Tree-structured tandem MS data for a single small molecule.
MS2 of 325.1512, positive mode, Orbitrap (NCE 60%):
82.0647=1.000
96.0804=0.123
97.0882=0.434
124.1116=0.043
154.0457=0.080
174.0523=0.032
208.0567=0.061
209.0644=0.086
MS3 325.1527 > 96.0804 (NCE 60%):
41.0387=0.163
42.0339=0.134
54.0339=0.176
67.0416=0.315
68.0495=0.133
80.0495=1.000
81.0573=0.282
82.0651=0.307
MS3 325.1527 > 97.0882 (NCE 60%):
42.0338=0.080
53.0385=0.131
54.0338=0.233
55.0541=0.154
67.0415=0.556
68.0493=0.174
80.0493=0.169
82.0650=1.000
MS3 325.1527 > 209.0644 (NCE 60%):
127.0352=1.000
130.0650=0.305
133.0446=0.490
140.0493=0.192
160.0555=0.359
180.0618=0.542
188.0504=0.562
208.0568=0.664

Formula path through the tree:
C17H20F3N2O+ -(C11H10F3NO)-> C6H10N+
C17H20F3N2O+ -(C11H9F3NO)-> C6H11N+
C17H20F3N2O+ -(C6H11FN)-> C11H9F2NO+
Adduct	[M+H-H2O]+
Formula	C17H21F3N2O2
Smiles	CC1(O)CCCN(C2CCN(c3ccccc3C(F)(F)F)C2=O)C1
Name	3-(3-hydroxy-3-methylpiperidin-1-yl)-1-[2-(trifluoromethyl)phenyl]pyrrolidin-2-one
